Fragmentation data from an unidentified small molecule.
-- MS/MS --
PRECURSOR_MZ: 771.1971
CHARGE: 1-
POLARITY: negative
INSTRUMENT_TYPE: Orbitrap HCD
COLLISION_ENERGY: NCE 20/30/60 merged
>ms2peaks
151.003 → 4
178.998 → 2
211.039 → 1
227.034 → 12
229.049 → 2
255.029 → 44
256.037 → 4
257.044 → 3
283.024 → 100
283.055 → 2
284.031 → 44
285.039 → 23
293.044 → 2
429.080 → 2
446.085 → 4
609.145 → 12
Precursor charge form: [M-H]-. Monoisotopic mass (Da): 772.2062. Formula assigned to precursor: C33H39O21-. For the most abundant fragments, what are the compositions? 284.031 C15H8O6-; 283.024 C15H7O6-; 255.029 C14H7O5-. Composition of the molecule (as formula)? C33H40O21. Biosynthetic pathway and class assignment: Shikimates and Phenylpropanoids / Flavonoids. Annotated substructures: phenol, alcohol, glycoside, benzene ring. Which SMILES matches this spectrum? O=c1c(OC2OC(CO)C(O)C(O)C2OC2OC(CO)C(O)C(O)C2O)c(-c2ccc(O)cc2)oc2cc(OC3OC(CO)C(O)C(O)C3O)cc(O)c12. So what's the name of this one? Kaempferol 3-sophoroside-7-glucoside. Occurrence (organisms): Equisetum ramosissimum, Crocus sativus, Brassica napus, Equisetum hyemale, among others.
